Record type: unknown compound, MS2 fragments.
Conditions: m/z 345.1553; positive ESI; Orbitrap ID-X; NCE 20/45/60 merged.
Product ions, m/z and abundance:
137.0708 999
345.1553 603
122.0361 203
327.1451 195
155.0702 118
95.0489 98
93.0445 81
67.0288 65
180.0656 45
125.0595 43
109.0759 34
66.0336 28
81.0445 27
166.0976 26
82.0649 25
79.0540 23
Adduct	[M+H]+
Neutral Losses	H2O (water) to 327.1451
Formula	C17H20N4O4
Smiles	COc1cc(NC(=O)c2cc(N3CCOCC3)ncn2)cc(OC)c1
